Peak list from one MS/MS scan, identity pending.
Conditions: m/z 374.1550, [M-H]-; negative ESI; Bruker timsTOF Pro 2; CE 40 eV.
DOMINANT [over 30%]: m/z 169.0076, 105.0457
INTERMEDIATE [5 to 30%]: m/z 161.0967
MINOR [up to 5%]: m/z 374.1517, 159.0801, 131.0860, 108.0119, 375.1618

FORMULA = C19H25N3O3S
GROUPS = sulfonamide, benzene ring, pyridine
SMILES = CN(C)S(=O)(=O)c1ccc(NCC2(c3ccccc3)CCOCC2)nc1
